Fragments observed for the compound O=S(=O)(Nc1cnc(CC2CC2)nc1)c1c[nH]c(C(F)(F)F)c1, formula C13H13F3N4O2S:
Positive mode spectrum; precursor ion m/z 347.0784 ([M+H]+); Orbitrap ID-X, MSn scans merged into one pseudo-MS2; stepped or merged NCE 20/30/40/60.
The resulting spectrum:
dominant, >30%:
149.0948 [C8H11N3+]
intermediate, 5-30%:
347.0784 [C13H14F3N4O2S+] 148.0871 [C8H10N3+] 108.0557 [C5H6N3+] 134.0713 [C7H8N3+] 109.0635 [C5H7N3+] 107.0604 [C6H7N2+] 81.0447 [C4H5N2+] 121.0761 [C7H9N2+] 122.0839 [C7H10N2+] 106.0525 [C6H6N2+] 82.0525
